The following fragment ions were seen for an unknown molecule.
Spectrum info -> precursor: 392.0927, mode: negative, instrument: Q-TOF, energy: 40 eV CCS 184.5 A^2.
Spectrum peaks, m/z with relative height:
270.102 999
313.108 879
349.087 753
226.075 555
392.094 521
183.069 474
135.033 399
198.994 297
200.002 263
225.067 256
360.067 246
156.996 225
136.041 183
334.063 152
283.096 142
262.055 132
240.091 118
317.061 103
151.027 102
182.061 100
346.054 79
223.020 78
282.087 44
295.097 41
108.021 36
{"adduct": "[M-H]-", "neutral_mass": "393.0995", "precursor_ion": "C17H18N3O6S-", "fragments": "349.087 C16H17N2O5S-, 198.994 C7H5NO4S-, 135.033 C7H5NO2-", "neutral_losses": "CHNO (isocyanic acid) to 349.087", "formula": "C17H19N3O6S", "smiles": "COc1ccc(S(=O)(=O)Nc2ccccc2C(=O)NCCO)cc1C(N)=O"}
